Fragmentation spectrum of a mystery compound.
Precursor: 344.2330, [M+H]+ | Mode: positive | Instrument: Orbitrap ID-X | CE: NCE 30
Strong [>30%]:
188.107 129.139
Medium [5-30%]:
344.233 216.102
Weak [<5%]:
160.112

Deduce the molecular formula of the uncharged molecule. C20H29N3O2. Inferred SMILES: CCCN1CCN(C(=O)CN2C(=O)C(C)(C)c3cc(C)ccc32)CC1. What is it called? 3,3,5-TRIMETHYL-1-[2-OXO-2-(4-PROPYLPIPERAZIN-1-YL)ETHYL]-2,3-DIHYDRO-1H-INDOL-2-ONE.
